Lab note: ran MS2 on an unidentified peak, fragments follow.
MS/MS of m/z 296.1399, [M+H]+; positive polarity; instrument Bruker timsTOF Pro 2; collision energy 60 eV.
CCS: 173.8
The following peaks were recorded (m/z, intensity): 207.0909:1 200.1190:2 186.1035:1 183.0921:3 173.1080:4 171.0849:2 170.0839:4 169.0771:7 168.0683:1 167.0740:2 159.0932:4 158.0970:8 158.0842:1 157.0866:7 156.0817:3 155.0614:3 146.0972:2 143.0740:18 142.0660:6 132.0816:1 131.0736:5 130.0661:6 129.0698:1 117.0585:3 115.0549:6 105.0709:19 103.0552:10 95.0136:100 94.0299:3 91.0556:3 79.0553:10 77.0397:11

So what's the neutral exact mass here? 295.1321
Proposed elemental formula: C17H17N3O2
DBE: 11
Which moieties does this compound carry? amide, benzene ring, furan, pyrazole
Structure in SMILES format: Cc1ccc(C)c(-n2ncc(NC(=O)c3ccco3)c2C)c1
